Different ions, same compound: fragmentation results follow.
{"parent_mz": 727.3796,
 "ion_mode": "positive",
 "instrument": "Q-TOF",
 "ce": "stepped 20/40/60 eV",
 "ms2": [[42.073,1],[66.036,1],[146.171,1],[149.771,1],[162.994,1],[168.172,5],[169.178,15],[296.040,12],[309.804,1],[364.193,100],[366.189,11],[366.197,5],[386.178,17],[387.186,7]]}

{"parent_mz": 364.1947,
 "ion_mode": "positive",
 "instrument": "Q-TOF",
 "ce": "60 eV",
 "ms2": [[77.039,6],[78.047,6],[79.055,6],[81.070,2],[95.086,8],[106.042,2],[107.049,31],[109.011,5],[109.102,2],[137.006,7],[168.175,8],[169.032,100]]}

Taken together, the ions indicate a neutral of 363.1862 from 727.3796 as [2M+H]+; 363.1874 from 364.1947 as [M+H]+.
Question: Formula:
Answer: C20H29NO3S
Question: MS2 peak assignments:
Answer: from the [M+H]+ precursor, 169.032 C8H9O2S+; 168.175 C11H22N+; 137.006 C7H5OS+; 107.049 C7H7O+; 95.086 C7H11+
Question: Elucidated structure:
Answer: CC1CCN(C(=O)Cc2ccccc2S(C)(=O)=O)CC12CCCCC2
